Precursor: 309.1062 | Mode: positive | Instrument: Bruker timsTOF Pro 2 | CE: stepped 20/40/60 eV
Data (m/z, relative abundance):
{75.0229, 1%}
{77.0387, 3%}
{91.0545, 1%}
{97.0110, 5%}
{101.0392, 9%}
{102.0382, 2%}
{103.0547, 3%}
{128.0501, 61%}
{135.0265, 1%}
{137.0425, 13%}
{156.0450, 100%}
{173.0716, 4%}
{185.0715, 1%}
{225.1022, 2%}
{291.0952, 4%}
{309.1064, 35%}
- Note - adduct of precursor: [M+H]+
- Identify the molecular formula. C18H16N2OS
- Best-matching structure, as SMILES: O=C(c1cccc2cccnc12)N1CCCC1c1cccs1
